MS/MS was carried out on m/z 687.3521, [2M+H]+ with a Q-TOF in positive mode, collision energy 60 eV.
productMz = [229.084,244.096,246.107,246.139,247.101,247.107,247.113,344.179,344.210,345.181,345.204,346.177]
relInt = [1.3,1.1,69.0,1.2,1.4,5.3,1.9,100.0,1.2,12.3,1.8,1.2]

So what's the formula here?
C19H25N3OS
Give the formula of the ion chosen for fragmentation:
C38H51N6O2S2+
Give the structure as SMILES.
CC(C)(C)CC(=O)N1CCC(c2nc(-c3ccncc3)cs2)CC1
